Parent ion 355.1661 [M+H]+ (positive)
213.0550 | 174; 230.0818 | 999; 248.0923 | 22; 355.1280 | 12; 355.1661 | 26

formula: C20H22N2O4
precursor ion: C20H23N2O4+
class: Benzenoids > Benzene and substituted derivatives > Biphenyls and derivatives
smiles: C1CCC(NC(=O)Oc2ccc(O)c(-c3cccc(C(N)=O)c3)c2)CC1
instrument: Orbitrap ID-X
collision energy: NCE 15
